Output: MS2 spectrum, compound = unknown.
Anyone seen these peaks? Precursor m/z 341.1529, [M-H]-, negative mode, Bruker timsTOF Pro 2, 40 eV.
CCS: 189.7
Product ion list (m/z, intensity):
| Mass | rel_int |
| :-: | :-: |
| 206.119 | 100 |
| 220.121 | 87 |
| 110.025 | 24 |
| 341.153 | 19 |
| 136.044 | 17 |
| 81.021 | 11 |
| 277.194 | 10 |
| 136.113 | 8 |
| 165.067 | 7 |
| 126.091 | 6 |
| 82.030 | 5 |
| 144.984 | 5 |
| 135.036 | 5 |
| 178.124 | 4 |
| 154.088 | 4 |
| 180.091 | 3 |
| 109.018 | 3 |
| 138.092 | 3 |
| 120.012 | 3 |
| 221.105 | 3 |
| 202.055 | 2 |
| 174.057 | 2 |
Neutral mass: 342.1613
Q: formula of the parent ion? C16H25N2O4S-
Major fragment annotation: 206.119 C12H16NO2-, 136.113 C9H14N-, 136.044 C4H10NO2S-, 126.091 C7H12NO-, 110.025 C5H4NO2-
Any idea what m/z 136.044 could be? C4H10NO2S-
What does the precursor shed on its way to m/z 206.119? C4H9NO2S
Composition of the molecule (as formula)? C16H26N2O4S
Sum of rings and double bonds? 5
Functional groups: amide, sulfonamide, furan
Propose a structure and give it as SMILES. O=C(NC1CCCCC1C)c1ccc(S(=O)(=O)NC(C)(C)C)o1
